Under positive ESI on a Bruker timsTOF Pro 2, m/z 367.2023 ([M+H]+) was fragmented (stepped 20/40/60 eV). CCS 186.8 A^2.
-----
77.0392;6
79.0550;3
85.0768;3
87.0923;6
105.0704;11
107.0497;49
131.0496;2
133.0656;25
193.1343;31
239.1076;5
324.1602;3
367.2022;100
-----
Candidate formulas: C22H26N2O3 (+1.9 ppm), C20H28F2N2S (+2.5 ppm), C20H23FN6 (-4.9 ppm), C15H31FN4OS2 (+7.4 ppm), C20H25F3N2O (+8.5 ppm); 52 CHNOPSFCl formulas within 10 ppm. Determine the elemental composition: C22H26N2O3. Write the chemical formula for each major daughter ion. 324.1602 C20H22NO3+, 193.1343 C11H17N2O+, 133.0656 C9H9O+, 107.0497 C7H7O+, 105.0704 C8H9+, 87.0923 C4H11N2+, 79.0550 C6H7+, 77.0392 C6H5+. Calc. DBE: 11. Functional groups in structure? amide; phenol; tertiary amine; benzene ring; piperazine. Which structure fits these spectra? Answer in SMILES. O=C(CC1CCOc2ccccc21)N1CCN(Cc2cccc(O)c2)CC1.
